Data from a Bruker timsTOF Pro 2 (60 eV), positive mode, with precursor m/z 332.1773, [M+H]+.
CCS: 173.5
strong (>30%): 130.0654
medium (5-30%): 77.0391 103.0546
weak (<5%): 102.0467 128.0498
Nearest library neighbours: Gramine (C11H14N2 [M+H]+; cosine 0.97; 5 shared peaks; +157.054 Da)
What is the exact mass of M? 331.1696
Molecular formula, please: C18H22FN3O2
Can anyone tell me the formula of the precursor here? C18H23FN3O2+
Which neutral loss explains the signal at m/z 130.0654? C9H15FN2O2
Resolved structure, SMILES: O=C(C1CC(F)CN1Cc1cccc2cc[nH]c12)N1CCOCC1
